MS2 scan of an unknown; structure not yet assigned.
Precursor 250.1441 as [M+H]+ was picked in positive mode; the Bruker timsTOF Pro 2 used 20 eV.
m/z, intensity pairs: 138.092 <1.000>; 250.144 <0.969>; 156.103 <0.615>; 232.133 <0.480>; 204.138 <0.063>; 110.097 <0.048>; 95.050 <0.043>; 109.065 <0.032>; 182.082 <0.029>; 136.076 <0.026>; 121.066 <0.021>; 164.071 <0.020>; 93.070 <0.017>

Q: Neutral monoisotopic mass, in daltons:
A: 249.1365
Q: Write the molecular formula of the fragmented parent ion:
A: C14H20NO3+
Q: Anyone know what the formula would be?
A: C14H19NO3
Q: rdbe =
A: 6
Q: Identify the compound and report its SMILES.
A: O=C(O)C1CC12CCN(C(=O)C1CC=CC1)CC2
